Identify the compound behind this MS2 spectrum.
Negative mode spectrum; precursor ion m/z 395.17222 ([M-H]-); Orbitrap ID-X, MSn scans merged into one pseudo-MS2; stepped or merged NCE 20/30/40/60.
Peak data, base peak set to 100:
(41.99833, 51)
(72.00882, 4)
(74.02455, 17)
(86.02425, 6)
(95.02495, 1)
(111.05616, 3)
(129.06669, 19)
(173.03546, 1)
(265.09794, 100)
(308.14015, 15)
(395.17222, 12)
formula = C21H24N4O4
groups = amide, urea, benzene ring, morpholine
smiles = Cc1ccc(C(=O)Nc2cccc(CNC(=O)N3CCOC(C(N)=O)C3)c2)cc1
